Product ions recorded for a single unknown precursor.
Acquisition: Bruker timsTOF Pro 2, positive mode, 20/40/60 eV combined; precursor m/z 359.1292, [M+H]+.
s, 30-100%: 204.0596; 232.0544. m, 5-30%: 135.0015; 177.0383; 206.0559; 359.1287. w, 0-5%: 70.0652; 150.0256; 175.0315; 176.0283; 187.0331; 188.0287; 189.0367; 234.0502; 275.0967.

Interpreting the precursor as [M+H]+ gives M = 359.1292 - 1.0073, i.e. 358.1219 Da.
For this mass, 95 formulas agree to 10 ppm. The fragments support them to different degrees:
C13H19FN6O3S -1.2 ppm, 100%
C16H18N6O2S +2.0 ppm, 100%
C14H23N4O3PS -2.6 ppm, 100%
C11H19ClN10S +4.4 ppm, 97%
Coverage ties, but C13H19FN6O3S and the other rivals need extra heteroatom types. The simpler C16H18N6O2S is right (+2.0 ppm; RDBE 11).
Interpretation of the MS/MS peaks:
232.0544 C11H10N3OS+, loss of C5H9N3O
204.0596 C10H10N3S+, loss of C6H9N3O2
187.0331 C10H7N2S+, loss of C6H12N4O2
176.0283 C8H6N3S+, loss of C8H13N3O2
135.0015 C6H3N2S+, loss of C10H16N4O2
Observed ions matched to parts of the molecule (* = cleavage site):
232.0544 *C(=O)C1CCCN1c1ncnc2sccc12
204.0596 *C1CCCN1c1ncnc2sccc12
176.0283 *CCN(*)c1ncnc2sccc12
135.0015 *c1ncnc2sccc12
The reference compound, Cc1noc(C(C)NC(=O)C2CCCN2c2ncnc3sccc23)n1, has the formula C16H18N6O2S.
